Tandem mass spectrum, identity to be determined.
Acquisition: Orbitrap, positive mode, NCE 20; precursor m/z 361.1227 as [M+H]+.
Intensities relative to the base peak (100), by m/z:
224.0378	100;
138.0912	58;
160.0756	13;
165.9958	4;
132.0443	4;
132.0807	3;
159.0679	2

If [M+H]+ is correct, the neutral compound is 361.1227 - 1.0073 = 360.1154 Da.
Elemental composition C18H20N2O4S (+2.9 ppm, RDBE 10), picked from 55 formulas within 5 ppm.
Product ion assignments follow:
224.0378 C10H10NO3S+, loss of C8H11NO
165.9958 C7H4NO2S+, loss of C11H17NO2
138.0912 C8H12NO+, loss of C10H9NO3S
132.0443 C8H6NO+, loss of C10H15NO3S
Candidate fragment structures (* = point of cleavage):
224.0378 *C(=O)c1ccccc1NS(=O)(=O)C1CC1
138.0912 *Nc1ccccc1OCC
Note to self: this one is CCOc1ccccc1NC(=O)c1ccccc1NS(=O)(=O)C1CC1, C18H20N2O4S.
